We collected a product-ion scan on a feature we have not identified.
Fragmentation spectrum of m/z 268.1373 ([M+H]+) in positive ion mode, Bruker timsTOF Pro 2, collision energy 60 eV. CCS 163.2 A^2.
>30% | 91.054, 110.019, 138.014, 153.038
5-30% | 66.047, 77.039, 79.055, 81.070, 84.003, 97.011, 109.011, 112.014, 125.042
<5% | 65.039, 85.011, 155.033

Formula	C14H21NO2S
Smiles	CCc1sc(C(=O)N2CCC(O)CC2C)cc1C
